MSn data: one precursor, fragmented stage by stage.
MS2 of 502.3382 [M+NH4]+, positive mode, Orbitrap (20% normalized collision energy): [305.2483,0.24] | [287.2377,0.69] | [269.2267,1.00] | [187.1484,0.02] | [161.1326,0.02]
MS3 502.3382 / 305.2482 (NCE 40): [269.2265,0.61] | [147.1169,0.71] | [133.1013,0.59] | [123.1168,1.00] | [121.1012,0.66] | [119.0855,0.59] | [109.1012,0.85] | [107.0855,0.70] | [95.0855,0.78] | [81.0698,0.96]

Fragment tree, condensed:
C26H48NO8+, minus C6H15NO6 gives C20H33O2+
Question: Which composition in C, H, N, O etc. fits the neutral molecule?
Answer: C26H44O8
Question: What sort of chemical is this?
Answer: Lipids and lipid-like molecules > Prenol lipids > Terpene glycosides
Question: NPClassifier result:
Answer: Terpenoids / Diterpenoids
Question: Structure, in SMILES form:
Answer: C(CO)=C(C)CCC1C(=C)C(OC2OC(CO)C(O)C(O)C2O)CC2C(C)(C)C(O)CCC12C
